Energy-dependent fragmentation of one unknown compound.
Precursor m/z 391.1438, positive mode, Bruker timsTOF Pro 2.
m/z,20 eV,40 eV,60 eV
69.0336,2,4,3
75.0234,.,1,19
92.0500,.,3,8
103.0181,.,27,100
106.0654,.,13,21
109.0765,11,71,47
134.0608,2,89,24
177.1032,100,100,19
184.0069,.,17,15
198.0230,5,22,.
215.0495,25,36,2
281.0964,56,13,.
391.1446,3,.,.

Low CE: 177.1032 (C10H13N2O+) most intense. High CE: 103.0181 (C7H3O+) most intense.
adduct	[M+H]+
fragments	281.0964 C13H17N2O3S+; 198.0230 C8H8NO3S+; 184.0069 C7H6NO3S+; 177.1032 C10H13N2O+; 134.0608 C8H8NO+; 109.0765 C6H9N2+; 106.0654 C7H8N+; 103.0181 C7H3O+
formula	C18H22N4O4S
smiles	CNC(=O)c1ccc(S(=O)(=O)NC2(c3noc(C4CC4)n3)CCCC2)cc1
